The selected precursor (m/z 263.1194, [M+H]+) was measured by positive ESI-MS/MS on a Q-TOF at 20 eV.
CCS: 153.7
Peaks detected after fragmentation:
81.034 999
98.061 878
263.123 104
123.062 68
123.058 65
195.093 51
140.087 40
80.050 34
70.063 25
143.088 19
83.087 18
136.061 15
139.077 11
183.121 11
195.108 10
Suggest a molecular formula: C14H15FN2O2. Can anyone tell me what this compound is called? 1-[2-(2-fluorophenyl)ethyl]-3-[(furan-2-yl)methyl]urea. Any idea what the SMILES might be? C(CNC(=O)NCc1ccco1)c1ccccc1F.
